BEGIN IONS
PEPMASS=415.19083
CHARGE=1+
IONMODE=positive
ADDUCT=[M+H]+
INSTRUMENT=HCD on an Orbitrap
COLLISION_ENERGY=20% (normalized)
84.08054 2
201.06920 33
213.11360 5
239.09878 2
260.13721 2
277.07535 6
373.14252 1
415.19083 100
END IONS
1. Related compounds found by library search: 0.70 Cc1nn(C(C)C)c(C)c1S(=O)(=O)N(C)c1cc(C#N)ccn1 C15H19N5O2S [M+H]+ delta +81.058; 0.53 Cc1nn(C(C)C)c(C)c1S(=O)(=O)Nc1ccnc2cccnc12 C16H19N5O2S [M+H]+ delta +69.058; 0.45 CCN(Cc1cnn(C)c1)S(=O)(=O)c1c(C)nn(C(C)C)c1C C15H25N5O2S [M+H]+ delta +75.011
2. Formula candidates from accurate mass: C20H26N6O2S (-0.6 ppm), C12H28ClFN10OS (-1.3 ppm), C25H28F2OS (+1.6 ppm); 65 CHNOPSFCl formulas within 5 ppm
3. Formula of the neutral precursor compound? C20H26N6O2S
4. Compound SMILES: O=S(=O)(c1c(C)nn(C(C)C)c1C)N1CCC2CN(c3ccc(C#N)cn3)CC21
